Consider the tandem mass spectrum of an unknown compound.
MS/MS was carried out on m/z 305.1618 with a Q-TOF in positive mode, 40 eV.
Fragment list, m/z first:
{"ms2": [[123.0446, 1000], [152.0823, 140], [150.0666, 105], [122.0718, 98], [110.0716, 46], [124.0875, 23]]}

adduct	[M+H]+
neutral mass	304.1535
fragments	152.0823 C7H10N3O+, 150.0666 C7H8N3O+, 123.0446 C7H7O2+, 122.0718 C6H8N3+, 110.0716 C5H8N3+
formula	C15H20N4O3
rdbe	8
groups	amide; furan
smiles	Cc1cc(C)c(C(=O)N(C)CC2OCCC2c2ncn[nH]2)o1
name	N,3,5-trimethyl-N-{[(2S,3S)-3-(1H-1,2,4-triazol-5-yl)oxolan-2-yl]methyl}furan-2-carboxamide
